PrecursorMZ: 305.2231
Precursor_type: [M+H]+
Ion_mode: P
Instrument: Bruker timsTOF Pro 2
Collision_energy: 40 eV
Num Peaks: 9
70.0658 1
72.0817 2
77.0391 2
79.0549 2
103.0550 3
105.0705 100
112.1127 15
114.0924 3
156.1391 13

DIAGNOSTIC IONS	77.0391 = phenyl
FORMULA	C18H28N2O2
RDBE	6
GROUPS	amide; tertiary amine; benzene ring
NAME	N-[(2-methylphenyl)methyl]-2-[(oxan-4-yl)(propan-2-yl)amino]acetamide
SMILES	Cc1ccccc1CNC(=O)CN(C(C)C)C1CCOCC1
